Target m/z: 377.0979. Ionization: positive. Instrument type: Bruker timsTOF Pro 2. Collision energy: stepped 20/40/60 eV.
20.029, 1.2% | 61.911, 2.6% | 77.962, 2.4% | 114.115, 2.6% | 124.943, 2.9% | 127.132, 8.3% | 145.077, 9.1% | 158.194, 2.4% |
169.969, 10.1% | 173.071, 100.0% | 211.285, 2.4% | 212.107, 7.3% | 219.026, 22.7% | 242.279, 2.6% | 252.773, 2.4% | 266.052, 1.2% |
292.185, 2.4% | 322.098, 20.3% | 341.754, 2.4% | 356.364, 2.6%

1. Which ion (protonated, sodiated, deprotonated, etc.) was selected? [M+H]+
2. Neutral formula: C17H21BrN4O
3. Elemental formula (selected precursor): C17H22BrN4O+
4. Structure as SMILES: Cc1nn(Cc2cccc(Br)c2)c(C)c1C(=O)N1CCC(N)C1
5. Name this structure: 1-{1-[(3-bromophenyl)methyl]-3,5-dimethyl-1H-pyrazole-4-carbonyl}pyrrolidin-3-amine
